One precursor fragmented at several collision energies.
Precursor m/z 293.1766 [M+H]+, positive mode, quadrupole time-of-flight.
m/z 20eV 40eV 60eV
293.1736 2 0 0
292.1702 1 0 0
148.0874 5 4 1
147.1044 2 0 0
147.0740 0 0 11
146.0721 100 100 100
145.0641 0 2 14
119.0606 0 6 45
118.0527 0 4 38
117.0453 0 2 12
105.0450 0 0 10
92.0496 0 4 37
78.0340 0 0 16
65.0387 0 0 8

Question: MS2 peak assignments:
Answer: 146.0721 C8H8N3+; 145.0641 C8H7N3+; 117.0453 C7H5N2+; 92.0496 C6H6N+
Question: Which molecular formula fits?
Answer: C18H20N4
Question: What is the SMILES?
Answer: Cc1n[nH]c2ncc(CN3CCC(C)c4ccccc43)cc12
